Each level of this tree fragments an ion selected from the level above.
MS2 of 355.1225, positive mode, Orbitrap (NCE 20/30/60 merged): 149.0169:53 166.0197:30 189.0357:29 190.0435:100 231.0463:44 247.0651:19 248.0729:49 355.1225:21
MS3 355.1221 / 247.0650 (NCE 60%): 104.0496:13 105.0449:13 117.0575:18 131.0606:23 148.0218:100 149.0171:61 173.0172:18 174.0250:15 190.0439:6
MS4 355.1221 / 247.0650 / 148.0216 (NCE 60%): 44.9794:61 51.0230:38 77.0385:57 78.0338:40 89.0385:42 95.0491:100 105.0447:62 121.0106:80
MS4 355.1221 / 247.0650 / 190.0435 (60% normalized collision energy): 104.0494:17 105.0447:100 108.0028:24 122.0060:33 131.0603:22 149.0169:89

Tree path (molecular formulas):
C18H19N4O2S+, minus C7H8O gives C11H11N4OS+, minus C2H3NO gives C9H8N3S+
Question: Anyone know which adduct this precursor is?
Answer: [M+H]+
Question: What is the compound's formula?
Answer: C18H18N4O2S
Question: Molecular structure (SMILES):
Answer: Cc1ccccc1OCc1nnc(SCC(N)=O)n1-c1ccccc1
Question: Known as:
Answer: A2ti-2
